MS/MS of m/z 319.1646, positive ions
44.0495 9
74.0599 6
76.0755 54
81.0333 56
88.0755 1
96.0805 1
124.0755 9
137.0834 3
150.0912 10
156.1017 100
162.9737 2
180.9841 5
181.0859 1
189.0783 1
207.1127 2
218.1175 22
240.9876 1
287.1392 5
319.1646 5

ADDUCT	[M+H]+
CANDIDATE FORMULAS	C12H23ClN6O2 (+0.7 ppm), C15H24F2N2OS (-1.3 ppm), C17H22N2O4 (-2.0 ppm), C7H24Cl2N10 (+3.4 ppm); 18 CHNOPSFCl formulas within 5 ppm
FORMULA	C17H22N2O4
FRAGMENTS	156.1017 C8H14NO2+; 124.0755 C7H10NO+; 81.0333 C5H5O+; 76.0755 C3H10NO+; 44.0495 C2H6N+
SMILES	CCOc1ccc(NC(=O)N(CCOC)Cc2ccoc2)cc1
INSTRUMENT	Orbitrap ID-X
COLLISION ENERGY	20% (normalized)
